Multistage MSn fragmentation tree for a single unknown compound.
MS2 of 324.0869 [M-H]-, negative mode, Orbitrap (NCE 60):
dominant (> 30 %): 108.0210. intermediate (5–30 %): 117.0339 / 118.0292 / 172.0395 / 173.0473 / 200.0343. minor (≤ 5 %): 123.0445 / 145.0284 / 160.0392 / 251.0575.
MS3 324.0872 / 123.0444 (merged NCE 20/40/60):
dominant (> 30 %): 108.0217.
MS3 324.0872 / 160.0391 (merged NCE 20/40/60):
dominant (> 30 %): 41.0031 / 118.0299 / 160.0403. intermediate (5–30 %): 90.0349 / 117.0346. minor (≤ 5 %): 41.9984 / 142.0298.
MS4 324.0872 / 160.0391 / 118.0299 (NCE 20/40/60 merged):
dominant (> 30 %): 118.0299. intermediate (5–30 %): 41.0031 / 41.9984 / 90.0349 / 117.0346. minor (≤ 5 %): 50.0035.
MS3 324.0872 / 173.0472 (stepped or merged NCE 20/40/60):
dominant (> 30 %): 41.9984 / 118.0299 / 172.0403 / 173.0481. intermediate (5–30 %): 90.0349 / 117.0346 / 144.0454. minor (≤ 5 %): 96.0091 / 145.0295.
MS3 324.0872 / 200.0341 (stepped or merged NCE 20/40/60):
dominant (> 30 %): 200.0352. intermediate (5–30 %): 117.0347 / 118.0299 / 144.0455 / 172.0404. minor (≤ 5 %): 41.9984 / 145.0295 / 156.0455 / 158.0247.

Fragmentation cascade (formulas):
C18H14NO5-, minus C11H7NO3 gives C7H7O2-
C18H14NO5-, minus C8H7O3 gives C10H7NO2-
C18H14NO5-, minus C7H8O2 gives C11H6NO3-
Question: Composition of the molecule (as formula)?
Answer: C18H15NO5
Question: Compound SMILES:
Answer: c1cc(OCC(=O)Nc2cc(=O)oc3ccccc23)ccc1OC
